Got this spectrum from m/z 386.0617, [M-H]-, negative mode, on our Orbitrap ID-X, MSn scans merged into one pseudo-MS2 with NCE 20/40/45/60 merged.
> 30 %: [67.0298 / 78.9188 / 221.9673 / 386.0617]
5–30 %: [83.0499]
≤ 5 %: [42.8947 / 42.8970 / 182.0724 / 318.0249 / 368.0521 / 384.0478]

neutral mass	387.0695
formula	C17H18BrN5O
fragments	221.9673 C8H5BrN3-, 83.0499 C5H7O-, 78.9188 Br-, 67.0298 C3H3N2-
smiles	OC1CC(Cn2ccnc2)CC1Nc1nccc2c(Br)cncc12
